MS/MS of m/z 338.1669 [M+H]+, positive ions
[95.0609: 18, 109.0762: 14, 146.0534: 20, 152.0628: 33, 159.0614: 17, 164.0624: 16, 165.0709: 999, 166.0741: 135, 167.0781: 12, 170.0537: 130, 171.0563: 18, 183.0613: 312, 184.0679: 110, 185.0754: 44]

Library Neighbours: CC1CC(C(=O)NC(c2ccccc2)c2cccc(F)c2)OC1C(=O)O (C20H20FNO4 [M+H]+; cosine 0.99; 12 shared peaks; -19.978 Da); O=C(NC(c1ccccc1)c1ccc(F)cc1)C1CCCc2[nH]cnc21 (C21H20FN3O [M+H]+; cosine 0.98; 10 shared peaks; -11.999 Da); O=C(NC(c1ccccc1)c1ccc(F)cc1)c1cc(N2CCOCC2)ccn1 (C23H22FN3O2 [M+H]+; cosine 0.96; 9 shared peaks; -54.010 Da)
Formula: C20H20FN3O
Precursor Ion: C20H21FN3O+
Groups: amide, benzene ring, pyrazole, aryl fluoride
Smiles: c1cc(F)cc(C(NC(=O)CCc2cnn(C)c2)c2ccccc2)c1
Instrument: Bruker timsTOF Pro 2
Collision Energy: 60 eV
Ccs: 180.3
